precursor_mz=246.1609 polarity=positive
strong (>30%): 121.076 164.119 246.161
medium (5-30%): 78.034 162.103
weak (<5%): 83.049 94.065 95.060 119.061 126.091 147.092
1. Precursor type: [M+H]+
2. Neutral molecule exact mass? 245.1528
3. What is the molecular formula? C14H19N3O
4. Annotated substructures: amide; pyridine; piperazine
5. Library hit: 1-cyclobutanecarbonyl-4-(pyridin-2-yl)piperazine
6. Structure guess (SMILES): O=C(C1CCC1)N1CCN(c2ccccn2)CC1
7. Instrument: Bruker timsTOF Pro 2
8. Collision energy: stepped 20/40/60 eV
9. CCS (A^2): 156.3
